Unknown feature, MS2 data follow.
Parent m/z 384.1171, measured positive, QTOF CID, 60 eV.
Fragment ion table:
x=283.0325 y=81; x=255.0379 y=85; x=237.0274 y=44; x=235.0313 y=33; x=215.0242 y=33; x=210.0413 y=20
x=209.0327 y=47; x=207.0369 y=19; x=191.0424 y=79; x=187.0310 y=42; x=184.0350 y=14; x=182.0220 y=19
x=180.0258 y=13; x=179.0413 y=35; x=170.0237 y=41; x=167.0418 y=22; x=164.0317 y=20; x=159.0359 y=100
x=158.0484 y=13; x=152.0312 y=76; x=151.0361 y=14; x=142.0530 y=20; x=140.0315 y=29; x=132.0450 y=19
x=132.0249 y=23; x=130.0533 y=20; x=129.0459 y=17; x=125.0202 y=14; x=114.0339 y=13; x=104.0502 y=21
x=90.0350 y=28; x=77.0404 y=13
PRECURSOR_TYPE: [M+H]+
What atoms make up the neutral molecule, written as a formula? C17H16F3N3O4
Which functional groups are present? carboxylic acid; amide; benzene ring; pyrazole; trifluoromethyl
2D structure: O=C(NC1CCOCC1)c1ccc(-n2ncc(C(=O)O)c2C(F)(F)F)cc1
